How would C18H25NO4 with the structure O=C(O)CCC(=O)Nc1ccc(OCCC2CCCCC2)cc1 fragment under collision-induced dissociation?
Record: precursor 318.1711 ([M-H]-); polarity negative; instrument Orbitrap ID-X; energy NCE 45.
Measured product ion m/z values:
++, 5 to 30%: [55.0185 [C3H3O-],107.0373 [C6H5NO-],161.0479 [C9H7NO2-],189.0427 [C10H7NO3-],300.1604 [C18H22NO3-]]
+++, over 30%: [99.0084 [C4H3O3-],134.0244 [C7H4NO2-],163.0634 [C9H9NO2-]]
